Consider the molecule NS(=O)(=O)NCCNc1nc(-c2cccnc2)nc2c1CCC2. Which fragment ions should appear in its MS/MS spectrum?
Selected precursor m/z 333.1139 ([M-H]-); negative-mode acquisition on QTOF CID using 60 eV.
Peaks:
77.966 100 [NO2S-], 211.099 48 [C12H11N4-], 209.082 37, 170.073 12 [C10H8N3-], 196.089 10 [C12H10N3-], 64.971 10 [HO2S-], 254.143 8 [C14H16N5-], 63.963 7 [O2S-]
Collision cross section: 182.0
